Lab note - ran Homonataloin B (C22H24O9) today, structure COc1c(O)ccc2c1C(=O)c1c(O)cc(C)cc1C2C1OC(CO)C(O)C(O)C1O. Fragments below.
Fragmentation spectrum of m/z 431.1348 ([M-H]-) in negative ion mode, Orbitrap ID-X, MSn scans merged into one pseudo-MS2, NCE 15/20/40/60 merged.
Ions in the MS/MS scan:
big peaks (30-100%): m/z 253.0498 [C15H9O4-],267.0650 [C16H11O4-],296.0674 [C17H12O5-],311.0908 [C18H15O5-]
mid-size peaks (5-30%): m/z 225.0552 [C14H9O3-],238.0627 [C15H10O3-],239.0705 [C15H11O3-],249.0546 [C16H9O3-],278.0570 [C17H10O4-],279.0650 [C17H11O4-],431.1328 [C22H23O9-]
small peaks (0-5%): m/z 183.0812 [C13H11O-],210.0680 [C14H10O2-],211.0759 [C14H11O2-],223.0757 [C15H11O2-],268.0728 [C16H12O4-],295.0595 [C17H11O5-]
